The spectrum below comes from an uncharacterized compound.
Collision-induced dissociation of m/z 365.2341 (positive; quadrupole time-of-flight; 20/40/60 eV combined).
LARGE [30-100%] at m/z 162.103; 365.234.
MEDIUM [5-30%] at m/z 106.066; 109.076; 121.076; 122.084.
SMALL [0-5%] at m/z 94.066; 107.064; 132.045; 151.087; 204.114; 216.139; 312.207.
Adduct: [M+H]+
Formula: C22H28N4O
Groups: amide; nitrile; benzene ring; pyrazole
Smiles: Cc1nn(CCC#N)c(C)c1CCC(=O)N1CCCCCc2ccccc21
Name: 3-{4-[3-(1,2,3,4,5,6-hexahydro-1-benzazocin-1-yl)-3-oxopropyl]-3,5-dimethyl-1H-pyrazol-1-yl}propanenitrile
